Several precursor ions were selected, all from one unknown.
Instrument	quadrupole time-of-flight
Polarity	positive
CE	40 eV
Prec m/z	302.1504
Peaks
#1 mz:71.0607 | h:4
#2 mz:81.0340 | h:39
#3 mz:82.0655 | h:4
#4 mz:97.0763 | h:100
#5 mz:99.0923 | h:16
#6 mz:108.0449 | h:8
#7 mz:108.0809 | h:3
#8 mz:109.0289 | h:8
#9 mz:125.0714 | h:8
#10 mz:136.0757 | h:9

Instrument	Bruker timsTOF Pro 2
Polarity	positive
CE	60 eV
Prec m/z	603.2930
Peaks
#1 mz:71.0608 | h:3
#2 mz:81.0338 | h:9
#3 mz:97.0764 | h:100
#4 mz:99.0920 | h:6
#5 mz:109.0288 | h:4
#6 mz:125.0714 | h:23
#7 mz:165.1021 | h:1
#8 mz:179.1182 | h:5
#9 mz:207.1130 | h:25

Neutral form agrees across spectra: 301.1431 from 302.1504 as [M+H]+, 301.1429 from 603.2930 as [2M+H]+.
formula: C16H19N3O3
fragments: from the [M+H]+ precursor, 136.0757 C8H10NO+, 109.0289 C6H5O2+, 99.0923 C5H11N2+, 97.0763 C5H9N2+, 81.0340 C5H5O+
smiles: CC1CN(C(=O)c2ccc(Cn3ccccc3=O)o2)CCN1
